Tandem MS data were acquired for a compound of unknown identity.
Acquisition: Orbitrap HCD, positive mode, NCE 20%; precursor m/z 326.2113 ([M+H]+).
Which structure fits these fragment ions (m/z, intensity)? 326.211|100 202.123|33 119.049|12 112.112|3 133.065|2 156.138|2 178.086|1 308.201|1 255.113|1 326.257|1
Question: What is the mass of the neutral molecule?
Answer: 325.2042
Question: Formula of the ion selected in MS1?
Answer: C21H28NO2+
Question: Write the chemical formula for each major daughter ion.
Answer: 202.123 C13H16NO+, 119.049 C8H7O+
Question: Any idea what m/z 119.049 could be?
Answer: C8H7O+
Question: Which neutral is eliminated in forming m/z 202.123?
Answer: C8H12O
Question: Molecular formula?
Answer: C21H27NO2
Question: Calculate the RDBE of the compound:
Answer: 9
Question: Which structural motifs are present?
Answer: alcohol; tertiary amine; benzene ring
Question: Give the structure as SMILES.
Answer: OC(COc1ccccc1-c1ccccc1)CN1CCCCCC1
